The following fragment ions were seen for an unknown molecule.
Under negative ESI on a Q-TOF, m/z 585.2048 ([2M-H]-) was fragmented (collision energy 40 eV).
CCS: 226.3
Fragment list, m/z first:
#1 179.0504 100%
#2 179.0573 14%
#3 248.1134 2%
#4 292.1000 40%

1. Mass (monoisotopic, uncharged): 293.1063
2. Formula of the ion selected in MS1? C30H31F2N2O8-
3. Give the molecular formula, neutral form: C15H16FNO4
4. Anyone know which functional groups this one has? carboxylic acid, amide, benzene ring, morpholine, aryl fluoride
5. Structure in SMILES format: c1cc(F)ccc1C1CC1C(=O)N1CCOCC1C(=O)O
